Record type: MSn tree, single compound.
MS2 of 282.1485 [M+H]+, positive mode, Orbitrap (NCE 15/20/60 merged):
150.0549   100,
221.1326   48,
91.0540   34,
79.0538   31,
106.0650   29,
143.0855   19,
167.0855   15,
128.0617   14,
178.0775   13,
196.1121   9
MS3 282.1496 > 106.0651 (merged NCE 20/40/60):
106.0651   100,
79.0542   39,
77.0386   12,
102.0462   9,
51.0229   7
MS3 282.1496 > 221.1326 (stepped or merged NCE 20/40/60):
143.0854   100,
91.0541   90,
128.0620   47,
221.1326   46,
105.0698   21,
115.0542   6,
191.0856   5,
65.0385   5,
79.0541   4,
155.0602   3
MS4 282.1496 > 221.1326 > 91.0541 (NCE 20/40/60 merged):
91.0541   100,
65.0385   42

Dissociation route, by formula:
C18H20NO2+ -(C11H12O2)-> C7H8N+
C18H20NO2+ -(CH3NO2)-> C17H17+ -(C10H10)-> C7H7+
- Proposed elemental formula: C18H19NO2
- Deduced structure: CC(C)C1NC(=O)OC1(c1ccccc1)c1ccccc1
